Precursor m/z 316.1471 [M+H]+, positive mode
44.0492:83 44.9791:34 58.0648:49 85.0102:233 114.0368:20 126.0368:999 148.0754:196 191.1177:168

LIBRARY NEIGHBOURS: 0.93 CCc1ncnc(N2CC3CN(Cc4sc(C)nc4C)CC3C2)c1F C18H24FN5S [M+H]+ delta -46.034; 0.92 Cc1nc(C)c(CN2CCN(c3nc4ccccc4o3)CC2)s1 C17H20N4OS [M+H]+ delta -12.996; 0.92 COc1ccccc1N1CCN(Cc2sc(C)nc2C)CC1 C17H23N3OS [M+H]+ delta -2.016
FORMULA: C17H21N3OS
FRAGMENTS: 191.1177 C11H15N2O+; 148.0754 C9H10NO+; 126.0368 C6H8NS+; 58.0648 C3H8N+; 44.0492 C2H6N+
SMILES: C12CC(CN(Cc3sc(C)nc3C)C1)c1cccc(=O)n1C2
INSTRUMENT: Orbitrap ID-X
COLLISION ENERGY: NCE 60%
